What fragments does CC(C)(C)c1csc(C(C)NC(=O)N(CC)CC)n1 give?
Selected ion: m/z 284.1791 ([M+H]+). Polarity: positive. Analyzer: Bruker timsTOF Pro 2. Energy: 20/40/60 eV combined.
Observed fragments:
168.0850 999
211.0907 909
152.0536 274
153.0611 253
138.0377 60
100.0763 59
284.1803 48
112.0220 26
